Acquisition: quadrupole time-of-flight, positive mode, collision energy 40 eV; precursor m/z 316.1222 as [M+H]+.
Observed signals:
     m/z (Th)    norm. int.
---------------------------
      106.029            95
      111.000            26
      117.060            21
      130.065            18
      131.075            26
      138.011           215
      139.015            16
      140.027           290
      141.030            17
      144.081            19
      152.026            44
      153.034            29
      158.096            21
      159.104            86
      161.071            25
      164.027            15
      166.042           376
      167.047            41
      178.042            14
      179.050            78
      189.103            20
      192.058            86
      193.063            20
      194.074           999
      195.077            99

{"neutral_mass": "315.1138", "precursor_ion": "C17H19ClN3O+", "fragments": "194.074 C11H13ClN+; 192.058 C11H11ClN+; 166.042 C9H9ClN+; 159.104 C11H13N+; 152.026 C8H7ClN+; 140.027 C7H7ClN+; 138.011 C7H5ClN+; 106.029 C6H4NO+", "formula": "C17H18ClN3O", "rdbe": "10", "groups": "amide; aniline nitrogen; benzene ring; pyridine; piperidine; aryl chloride", "smiles": "O=C(NC1CCN(c2ccc(Cl)cc2)CC1)c1ccncc1", "name": "N-[1-(4-chlorophenyl)piperidin-4-yl]pyridine-4-carboxamide"}
